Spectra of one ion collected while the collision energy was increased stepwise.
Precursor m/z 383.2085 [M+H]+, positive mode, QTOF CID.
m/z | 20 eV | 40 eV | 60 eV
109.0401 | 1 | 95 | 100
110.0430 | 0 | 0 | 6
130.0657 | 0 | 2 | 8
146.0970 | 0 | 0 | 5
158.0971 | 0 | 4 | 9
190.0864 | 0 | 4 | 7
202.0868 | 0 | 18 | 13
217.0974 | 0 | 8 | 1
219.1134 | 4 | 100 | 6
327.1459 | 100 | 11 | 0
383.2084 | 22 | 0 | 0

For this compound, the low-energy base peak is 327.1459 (C17H19N4O3+) and the high-energy base peak is 109.0401 (C5H5N2O+).
1. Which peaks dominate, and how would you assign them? 327.1459 C17H19N4O3+; 219.1134 C12H15N2O2+; 202.0868 C12H12NO2+; 109.0401 C5H5N2O+
2. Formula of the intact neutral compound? C21H26N4O3
3. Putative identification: 3-[2-(1-tert-butyl-5-methyl-1H-pyrazole-3-carbonyl)-1,2,3,4-tetrahydroisoquinolin-5-yl]-1,3-oxazolidin-2-one
4. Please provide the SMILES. Cc1cc(C(=O)N2CCc3c(cccc3N3CCOC3=O)C2)nn1C(C)(C)C
